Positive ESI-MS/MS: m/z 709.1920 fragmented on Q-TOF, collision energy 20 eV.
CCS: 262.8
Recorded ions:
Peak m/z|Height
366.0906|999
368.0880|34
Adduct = [2M+Na]+
Neutral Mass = 343.1009
Formula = C16H22ClNO3S
